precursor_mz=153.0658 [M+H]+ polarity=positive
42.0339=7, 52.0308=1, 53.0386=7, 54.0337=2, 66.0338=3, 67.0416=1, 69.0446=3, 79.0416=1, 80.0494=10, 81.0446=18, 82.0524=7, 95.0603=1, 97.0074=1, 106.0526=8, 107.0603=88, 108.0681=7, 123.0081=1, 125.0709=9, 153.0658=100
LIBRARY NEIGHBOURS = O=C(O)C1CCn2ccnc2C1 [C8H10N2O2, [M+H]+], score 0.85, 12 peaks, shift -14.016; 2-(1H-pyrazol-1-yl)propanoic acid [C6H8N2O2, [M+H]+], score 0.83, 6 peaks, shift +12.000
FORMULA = C7H8N2O2
FRAGMENTS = 125.0709 C6H9N2O+; 107.0603 C6H7N2+; 106.0526 C6H6N2+; 81.0446 C4H5N2+; 80.0494 C5H6N+
GROUPS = carboxylic acid; imidazole
SMILES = C1Cc2nccn2C1C(=O)O
INSTRUMENT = Orbitrap ID-X, MSn scans merged into one pseudo-MS2
COLLISION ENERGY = NCE 20/40/45/60 merged
